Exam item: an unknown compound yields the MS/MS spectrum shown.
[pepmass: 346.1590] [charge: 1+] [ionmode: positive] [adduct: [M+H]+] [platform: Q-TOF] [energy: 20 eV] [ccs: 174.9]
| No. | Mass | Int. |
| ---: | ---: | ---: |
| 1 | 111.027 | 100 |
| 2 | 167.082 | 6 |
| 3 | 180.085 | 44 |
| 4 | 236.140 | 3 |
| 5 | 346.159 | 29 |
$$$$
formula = C18H23N3O2S
groups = amide, tertiary amine, pyridine, pyrrolidine, thiophene
smiles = Cc1ccsc1CN1CCC(Oc2ccnc(CNC(C)=O)c2)C1
